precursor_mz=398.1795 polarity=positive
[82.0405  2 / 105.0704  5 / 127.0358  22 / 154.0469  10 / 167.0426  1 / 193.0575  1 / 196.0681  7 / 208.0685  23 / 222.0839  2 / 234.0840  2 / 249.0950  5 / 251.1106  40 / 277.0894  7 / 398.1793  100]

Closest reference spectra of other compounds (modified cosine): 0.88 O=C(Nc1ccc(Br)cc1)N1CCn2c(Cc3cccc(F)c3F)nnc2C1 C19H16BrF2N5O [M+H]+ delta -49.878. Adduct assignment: [M+H]+. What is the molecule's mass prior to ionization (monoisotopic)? 397.1714. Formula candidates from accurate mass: C17H33Cl2N3OS (+0.2 ppm), C21H21F2N5O (+2.0 ppm), C11H27F3N5O5P (+5.1 ppm), C14H26F2N5O4P (+8.0 ppm); 92 CHNOPSFCl formulas within 10 ppm. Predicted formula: C21H21F2N5O. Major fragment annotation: 251.1106 C12H13F2N4+, 208.0685 C10H8F2N3+, 127.0358 C7H5F2+. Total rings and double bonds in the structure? 13. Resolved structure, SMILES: Fc1cccc(Cc2nnc3n2CCN(C(=O)NCCc2ccccc2)C3)c1F. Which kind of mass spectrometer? Bruker timsTOF Pro 2. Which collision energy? stepped 20/40/60 eV. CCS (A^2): 187.8.
